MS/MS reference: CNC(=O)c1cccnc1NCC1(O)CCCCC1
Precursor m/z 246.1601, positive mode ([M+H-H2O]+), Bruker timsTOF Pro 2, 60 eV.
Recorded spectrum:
67.0544	19
77.0386	13
78.0339	69
79.0545	11
80.0605	6
81.0693	6
91.0543	7
93.0448	100
95.0857	12
106.0291	45
107.0603	11
121.0404	38
131.0609	14
133.0400	22
147.0556	17
159.0566	11
Collision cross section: 153.6
